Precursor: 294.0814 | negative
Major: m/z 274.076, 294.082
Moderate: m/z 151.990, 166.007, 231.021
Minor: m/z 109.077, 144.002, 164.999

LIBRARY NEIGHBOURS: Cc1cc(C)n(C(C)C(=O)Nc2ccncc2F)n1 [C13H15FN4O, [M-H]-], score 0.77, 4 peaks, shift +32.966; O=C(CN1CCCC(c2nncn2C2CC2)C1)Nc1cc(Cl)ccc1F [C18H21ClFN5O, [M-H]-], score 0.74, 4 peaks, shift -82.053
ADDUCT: [M-H]-
CANDIDATE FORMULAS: C14H15ClFN3O (-0.3 ppm), C7H14F5N5S (-1.1 ppm), C9H15ClF5N3 (+4.1 ppm), C10H17NO9 (-5.6 ppm), C9H15F2N5O2S (-9.4 ppm); 35 CHNOPSFCl formulas within 10 ppm
FORMULA: C14H15ClFN3O
FRAGMENTS: 274.076 C14H13ClN3O-; 231.021 C11H6ClN3O-; 166.007 C8H5ClNO-
NEUTRAL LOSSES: FH (hydrogen fluoride) to 274.076
SMILES: CC(C)c1nccn1CC(=O)Nc1cc(Cl)ccc1F
INSTRUMENT: Bruker timsTOF Pro 2
COLLISION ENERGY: stepped 20/40/60 eV
CCS: 168.6
